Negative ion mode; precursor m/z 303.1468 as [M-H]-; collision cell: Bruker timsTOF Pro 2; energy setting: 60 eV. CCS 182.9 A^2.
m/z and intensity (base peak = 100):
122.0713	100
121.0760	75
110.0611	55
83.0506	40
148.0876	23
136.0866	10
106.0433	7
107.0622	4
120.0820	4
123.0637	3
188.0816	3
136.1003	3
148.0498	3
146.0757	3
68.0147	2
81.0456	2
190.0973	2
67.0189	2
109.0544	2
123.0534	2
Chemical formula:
C15H20N4O3
Identified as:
2-[4-(2,6-dimethylpyrimidin-4-yl)piperazine-1-carbonyl]cyclopropane-1-carboxylic acid
Structure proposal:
Cc1cc(N2CCN(C(=O)C3CC3C(=O)O)CC2)nc(C)n1
